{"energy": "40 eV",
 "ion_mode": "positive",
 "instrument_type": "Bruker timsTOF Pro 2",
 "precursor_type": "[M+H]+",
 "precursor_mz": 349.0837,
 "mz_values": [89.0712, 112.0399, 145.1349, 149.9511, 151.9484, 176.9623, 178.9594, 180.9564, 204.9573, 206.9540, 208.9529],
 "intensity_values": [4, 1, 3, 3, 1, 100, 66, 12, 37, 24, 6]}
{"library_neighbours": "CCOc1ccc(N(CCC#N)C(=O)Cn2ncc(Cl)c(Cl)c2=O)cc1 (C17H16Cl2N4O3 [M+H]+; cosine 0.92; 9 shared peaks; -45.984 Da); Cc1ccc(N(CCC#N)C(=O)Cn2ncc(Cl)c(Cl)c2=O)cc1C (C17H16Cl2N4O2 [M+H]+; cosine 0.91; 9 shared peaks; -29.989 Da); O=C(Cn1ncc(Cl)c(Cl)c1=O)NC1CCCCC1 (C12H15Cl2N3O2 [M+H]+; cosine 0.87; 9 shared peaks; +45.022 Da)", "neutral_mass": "348.0756", "candidate_formulas": "C9H19ClFN4O5P (-0.4 ppm), C13H18Cl2N4O3 (+2.4 ppm), C16H13F5O3 (-5.9 ppm), C24H12O3 (-6.4 ppm), C12H15ClF2N6S (+8.3 ppm); 118 CHNOPSFCl formulas within 10 ppm", "formula": "C13H18Cl2N4O3", "rdbe": "6", "groups": "amide; aryl chloride", "smiles": "n1cc(Cl)c(Cl)c(=O)n1CC(=O)N(C)CC(=O)NC(C)(C)C"}
